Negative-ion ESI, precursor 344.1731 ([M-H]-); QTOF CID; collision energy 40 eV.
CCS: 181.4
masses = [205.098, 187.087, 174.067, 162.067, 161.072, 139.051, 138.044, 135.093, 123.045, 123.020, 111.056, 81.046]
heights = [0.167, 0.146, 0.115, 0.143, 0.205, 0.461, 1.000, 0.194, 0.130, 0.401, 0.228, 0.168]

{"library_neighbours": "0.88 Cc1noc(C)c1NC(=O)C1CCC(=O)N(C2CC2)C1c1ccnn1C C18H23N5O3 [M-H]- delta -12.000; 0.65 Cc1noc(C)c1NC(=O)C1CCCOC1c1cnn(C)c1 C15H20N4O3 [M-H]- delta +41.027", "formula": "C17H23N5O3", "fragments": "205.098 C11H13N2O2-, 187.087 C11H11N2O-, 161.072 C9H9N2O-, 139.051 C6H7N2O2-, 135.093 C8H11N2-, 123.020 C5H3N2O2-, 111.056 C5H7N2O-, 81.046 C4H5N2-", "groups": "amide, lactam, pyrazole", "name": "(2S,3S)-N-(3,5-dimethyl-1,2-oxazol-4-yl)-1-ethyl-2-(1-methyl-1H-pyrazol-5-yl)-6-oxopiperidine-3-carboxamide", "smiles": "CCN1C(=O)CCC(C(=O)Nc2c(C)noc2C)C1c1ccnn1C"}
